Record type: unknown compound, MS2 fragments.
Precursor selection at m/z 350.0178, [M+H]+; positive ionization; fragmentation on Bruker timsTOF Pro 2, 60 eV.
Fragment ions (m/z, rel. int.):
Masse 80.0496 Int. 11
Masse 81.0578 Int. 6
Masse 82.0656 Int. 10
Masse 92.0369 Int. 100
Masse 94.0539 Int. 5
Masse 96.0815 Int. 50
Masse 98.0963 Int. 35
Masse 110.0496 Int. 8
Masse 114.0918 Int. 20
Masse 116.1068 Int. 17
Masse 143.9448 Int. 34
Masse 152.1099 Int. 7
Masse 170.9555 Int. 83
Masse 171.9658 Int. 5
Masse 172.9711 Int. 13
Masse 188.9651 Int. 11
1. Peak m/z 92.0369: C5H4N2+
2. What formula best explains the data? C11H16BrN3O3S
3. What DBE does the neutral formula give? 5
4. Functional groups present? alcohol, aniline nitrogen, sulfonamide, pyridine, pyrrolidine, aryl bromide
5. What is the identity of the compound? [(3S,4S)-1-[(2-amino-5-bromopyridin-3-yl)sulfonyl]-4-methylpyrrolidin-3-yl]methanol
6. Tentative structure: CC1CN(S(=O)(=O)c2cc(Br)cnc2N)CC1CO
